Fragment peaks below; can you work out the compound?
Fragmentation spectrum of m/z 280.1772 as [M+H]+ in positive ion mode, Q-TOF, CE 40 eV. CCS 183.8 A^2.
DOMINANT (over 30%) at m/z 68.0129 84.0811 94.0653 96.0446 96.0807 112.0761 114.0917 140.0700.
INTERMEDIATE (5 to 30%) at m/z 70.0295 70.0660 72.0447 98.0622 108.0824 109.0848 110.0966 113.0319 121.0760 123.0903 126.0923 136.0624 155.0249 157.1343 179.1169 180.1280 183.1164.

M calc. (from [M+H]+): 280.1772 - 1.0073 = 279.1699 Da
With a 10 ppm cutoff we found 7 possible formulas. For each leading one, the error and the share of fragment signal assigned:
C13H21N5O2 +1.4 ppm, 97%
C10H22FN5O3 -2.7 ppm, 60%
C8H22ClN9 +4.5 ppm, 51%
C11H26N3O3P -4.5 ppm, 54%
Highest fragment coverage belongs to C13H21N5O2, which deviates by +1.4 ppm and has RDBE 6.
Given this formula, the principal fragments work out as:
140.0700 C7H10NO2+, loss of C6H12N4
114.0917 C6H12NO+, loss of C7H10N4O
112.0761 C6H10NO+, loss of C7H12N4O
108.0824 C7H10N+, loss of C6H12N4O2
96.0807 C6H10N+, loss of C7H12N4O2
96.0446 C5H6NO+, loss of C8H16N4O
94.0653 C6H8N+, loss of C7H14N4O2
84.0811 C5H10N+, loss of C8H12N4O2; tetrahydropyridinium (piperidine type)
68.0129 C3H2NO+, loss of C10H20N4O
These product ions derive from CCn1nncc1C(=O)N1CCOC2CCN(C)CC21, molecular formula C13H21N5O2.
